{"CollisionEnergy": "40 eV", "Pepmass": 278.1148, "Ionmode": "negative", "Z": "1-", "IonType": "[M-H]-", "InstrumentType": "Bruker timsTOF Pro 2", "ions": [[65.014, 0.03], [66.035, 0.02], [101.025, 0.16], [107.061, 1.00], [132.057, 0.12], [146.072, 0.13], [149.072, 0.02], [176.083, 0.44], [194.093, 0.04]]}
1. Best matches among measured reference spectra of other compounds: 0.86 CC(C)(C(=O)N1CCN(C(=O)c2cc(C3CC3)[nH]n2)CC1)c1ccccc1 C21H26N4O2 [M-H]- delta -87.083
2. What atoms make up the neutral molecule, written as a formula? C13H17N3O4
3. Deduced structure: C1(c2cc(C(=O)N3CCOCC3CC(=O)O)n[nH]2)CC1
